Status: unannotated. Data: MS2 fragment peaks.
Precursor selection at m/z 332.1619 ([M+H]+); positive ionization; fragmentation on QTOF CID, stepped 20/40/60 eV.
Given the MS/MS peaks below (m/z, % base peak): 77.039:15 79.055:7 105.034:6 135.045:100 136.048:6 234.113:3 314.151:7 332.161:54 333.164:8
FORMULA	C17H21N3O4
RDBE	9
GROUPS	alcohol; tertiary amine; benzene ring; piperidine
SMILES	Cc1noc(CC2(O)CCCN(Cc3cccc4c3OCO4)C2)n1
